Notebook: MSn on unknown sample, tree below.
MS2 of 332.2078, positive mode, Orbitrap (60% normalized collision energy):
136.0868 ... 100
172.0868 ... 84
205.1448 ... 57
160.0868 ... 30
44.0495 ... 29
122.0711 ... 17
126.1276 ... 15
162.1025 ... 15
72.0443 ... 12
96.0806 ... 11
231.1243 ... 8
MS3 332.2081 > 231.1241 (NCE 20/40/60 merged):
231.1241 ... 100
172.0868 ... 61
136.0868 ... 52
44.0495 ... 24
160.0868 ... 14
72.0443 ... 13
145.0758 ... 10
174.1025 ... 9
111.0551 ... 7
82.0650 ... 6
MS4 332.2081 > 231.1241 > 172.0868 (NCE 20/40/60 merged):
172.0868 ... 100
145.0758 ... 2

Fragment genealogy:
C17H26N5O2+ -(C5H11NO)-> C12H15N4O+ -(C2H5NO)-> C10H10N3+
What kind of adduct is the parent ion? [M+H]+
What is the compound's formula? C17H25N5O2
Translate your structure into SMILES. Cc1ccnc(N2CC3CN(C(=O)NC4CCOCC4)CC3C2)n1
